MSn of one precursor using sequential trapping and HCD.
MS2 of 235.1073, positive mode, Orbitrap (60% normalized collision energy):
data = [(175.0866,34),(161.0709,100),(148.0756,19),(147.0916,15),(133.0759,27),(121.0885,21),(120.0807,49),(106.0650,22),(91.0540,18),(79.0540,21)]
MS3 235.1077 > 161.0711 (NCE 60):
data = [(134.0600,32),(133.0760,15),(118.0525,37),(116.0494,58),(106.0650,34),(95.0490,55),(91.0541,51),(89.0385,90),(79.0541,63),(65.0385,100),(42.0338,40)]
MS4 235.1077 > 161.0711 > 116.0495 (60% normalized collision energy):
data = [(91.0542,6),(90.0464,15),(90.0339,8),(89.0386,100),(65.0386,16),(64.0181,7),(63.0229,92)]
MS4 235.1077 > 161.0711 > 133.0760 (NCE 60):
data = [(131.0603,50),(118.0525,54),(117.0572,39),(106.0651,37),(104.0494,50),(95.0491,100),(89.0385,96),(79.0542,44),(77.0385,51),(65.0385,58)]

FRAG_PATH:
C12H15N2O3+ -(C3H6O2)-> C9H9N2O+ -(CH3NO)-> C8H6N+
C12H15N2O3+ -(C3H6O2)-> C9H9N2O+ -(CO)-> C8H9N2+
ADDUCT	[M+H]+
FORMULA	C12H14N2O3
SMILES	Cc1nc2onc(C)c2c(C)c1CCC(=O)O
